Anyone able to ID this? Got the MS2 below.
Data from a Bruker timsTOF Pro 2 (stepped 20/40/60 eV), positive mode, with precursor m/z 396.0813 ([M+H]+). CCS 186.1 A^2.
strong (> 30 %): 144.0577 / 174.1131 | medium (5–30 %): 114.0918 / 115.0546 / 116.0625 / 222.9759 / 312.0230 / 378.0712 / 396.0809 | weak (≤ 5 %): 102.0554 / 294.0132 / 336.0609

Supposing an [M+H]+ ion, M works out to 396.0813 - 1.0073 = 395.0740 Da.
Allowing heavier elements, C18H22BrNO4 fits at +2.0 ppm (RDBE 8).
With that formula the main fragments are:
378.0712 C18H21BrNO3+, loss of water (H2O)
222.9759 C10H8BrO+, loss of C8H15NO3
174.1131 C8H16NO3+, loss of C10H7BrO
144.0577 C10H8O+, loss of C8H15BrNO3
116.0625 C9H8+, loss of C9H15BrNO4
115.0546 C9H7+, loss of C9H16BrNO4
114.0918 C6H12NO+, loss of C12H11BrO3
Note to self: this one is O=C(O)CCN(C(=O)C1CC1c1cccc(Br)c1)C1CCOCC1, C18H22BrNO4.
